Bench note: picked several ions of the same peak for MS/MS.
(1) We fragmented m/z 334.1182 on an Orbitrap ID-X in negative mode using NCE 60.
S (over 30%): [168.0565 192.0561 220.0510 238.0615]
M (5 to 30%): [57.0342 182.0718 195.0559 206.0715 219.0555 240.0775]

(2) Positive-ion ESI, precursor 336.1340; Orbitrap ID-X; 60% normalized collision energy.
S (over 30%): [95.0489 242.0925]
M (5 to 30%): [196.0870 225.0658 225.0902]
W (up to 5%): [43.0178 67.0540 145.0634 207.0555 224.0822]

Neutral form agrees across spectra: 335.1255 from 334.1182 as [M-H]-; 335.1267 from 336.1340 as [M+H]+.
{"formula": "C19H17N3O3", "fragments": "from the [M+H]+ precursor, 242.0925 C13H12N3O2+; 225.0658 C13H9N2O2+; 224.0822 C13H10N3O+; 196.0870 C12H10N3+; 95.0489 C6H7O+", "smiles": "Cc1ccc(CNc2ncnc3ccc(-c4ccc(CO)o4)cc23)o1"}
